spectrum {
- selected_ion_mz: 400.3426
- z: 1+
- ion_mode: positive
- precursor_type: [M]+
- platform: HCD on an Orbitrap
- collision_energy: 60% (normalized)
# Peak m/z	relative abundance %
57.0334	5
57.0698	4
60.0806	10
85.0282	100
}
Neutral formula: C23H46NO4+. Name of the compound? L-Palmitoylcarnitine. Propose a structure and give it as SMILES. CCCCCCCCCCCCCCCC(=O)OC(CC(=O)O)C[N+](C)(C)C. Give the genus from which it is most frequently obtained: Homo.
